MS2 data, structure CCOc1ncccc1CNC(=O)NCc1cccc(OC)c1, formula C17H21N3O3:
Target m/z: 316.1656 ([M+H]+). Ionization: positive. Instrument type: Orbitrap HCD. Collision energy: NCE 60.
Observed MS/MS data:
55.054	63
80.049	237	C5H6N+
92.049	30	C6H6N+
96.044	54	C5H6NO+
108.044	999	C6H6NO+
110.060	188	C6H8NO+
110.096	25	C7H12N+
121.064	87	C8H9O+
136.075	127	C8H10NO+
